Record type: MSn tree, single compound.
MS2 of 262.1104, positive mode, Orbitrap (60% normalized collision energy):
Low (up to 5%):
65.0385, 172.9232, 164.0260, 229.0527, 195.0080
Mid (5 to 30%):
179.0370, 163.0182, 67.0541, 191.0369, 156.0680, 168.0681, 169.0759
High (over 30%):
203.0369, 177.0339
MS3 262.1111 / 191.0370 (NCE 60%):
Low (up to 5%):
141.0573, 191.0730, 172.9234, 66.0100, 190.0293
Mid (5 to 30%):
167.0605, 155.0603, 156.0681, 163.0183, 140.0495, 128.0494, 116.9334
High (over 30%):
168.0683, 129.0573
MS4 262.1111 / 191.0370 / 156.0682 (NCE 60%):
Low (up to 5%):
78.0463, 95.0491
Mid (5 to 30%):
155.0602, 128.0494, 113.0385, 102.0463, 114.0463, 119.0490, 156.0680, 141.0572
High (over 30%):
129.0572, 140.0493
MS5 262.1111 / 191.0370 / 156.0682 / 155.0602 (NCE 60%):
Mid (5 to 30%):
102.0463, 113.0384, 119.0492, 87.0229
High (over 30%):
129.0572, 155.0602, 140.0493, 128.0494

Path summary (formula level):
C14H17ClN3+, minus C4H9N gives C10H8ClN2+, minus Cl gives C10H8N2+, minus H gives C10H7N2+
Adduct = [M+H]+
Formula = C14H16ClN3
Smiles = NC(CNc1ccnc2cc(Cl)ccc12)C1CC1
Name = N2-(7-chloroquinolin-4-yl)-1-cyclopropylethane-1,2-diamine
